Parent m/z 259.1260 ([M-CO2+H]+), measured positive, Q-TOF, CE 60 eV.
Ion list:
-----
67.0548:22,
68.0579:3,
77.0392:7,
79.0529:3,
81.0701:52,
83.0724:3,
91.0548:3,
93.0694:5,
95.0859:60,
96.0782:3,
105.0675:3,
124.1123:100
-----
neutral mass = 302.1089
precursor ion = C15H19N2S+
fragments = 124.1123 C8H14N+, 95.0859 C7H11+, 81.0701 C6H9+
diagnostic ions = 77.0392 = phenyl
formula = C16H18N2O2S
rdbe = 9
groups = carboxylic acid; tertiary amine; benzene ring; pyrrolidine; thiazole
smiles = O=C(O)C1C2CCCC2CN1Cc1nc2ccccc2s1
name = rac-(1R,3aR,6aS)-2-[(1,3-benzothiazol-2-yl)methyl]-octahydrocyclopenta[c]pyrrole-1-carboxylic acid
